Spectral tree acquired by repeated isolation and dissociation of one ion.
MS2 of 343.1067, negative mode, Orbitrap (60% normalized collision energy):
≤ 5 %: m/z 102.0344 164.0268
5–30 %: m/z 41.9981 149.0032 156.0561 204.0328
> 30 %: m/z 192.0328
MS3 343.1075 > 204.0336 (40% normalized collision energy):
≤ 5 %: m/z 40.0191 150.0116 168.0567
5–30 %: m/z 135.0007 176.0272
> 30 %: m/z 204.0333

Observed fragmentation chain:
C16H16ClN6O- -(C6H9N3O)-> C10H7ClN3-
- Anyone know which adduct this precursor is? [M-H]-
- Elemental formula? C16H17ClN6O
- Annotated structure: Cc1nn(C)cc1C(=O)NCCc1nc(-c2ccc(Cl)cc2)n[nH]1
